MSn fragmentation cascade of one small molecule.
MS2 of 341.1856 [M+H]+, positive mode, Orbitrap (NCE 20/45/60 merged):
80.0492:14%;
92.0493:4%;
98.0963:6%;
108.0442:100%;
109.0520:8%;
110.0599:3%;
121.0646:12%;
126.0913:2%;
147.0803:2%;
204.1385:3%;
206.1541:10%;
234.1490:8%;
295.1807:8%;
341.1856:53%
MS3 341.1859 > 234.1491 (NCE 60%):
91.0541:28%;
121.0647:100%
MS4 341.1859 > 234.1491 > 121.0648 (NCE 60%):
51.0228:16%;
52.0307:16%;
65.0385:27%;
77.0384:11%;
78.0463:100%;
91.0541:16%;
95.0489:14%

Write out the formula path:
C20H25N2O3+ -(C6H5NO)-> C14H20NO2+ -(C6H11NO)-> C8H9O+
Chemical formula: C20H24N2O3. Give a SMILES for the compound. c1cc(CC2CCN(C(=O)C(O)c3cccnc3)CC2)ccc1OC.
